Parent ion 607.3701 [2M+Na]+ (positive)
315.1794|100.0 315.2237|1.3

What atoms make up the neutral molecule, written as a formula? C15H24N4O2. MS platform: Bruker timsTOF Pro 2. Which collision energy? 60 eV. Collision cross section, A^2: 231.8.
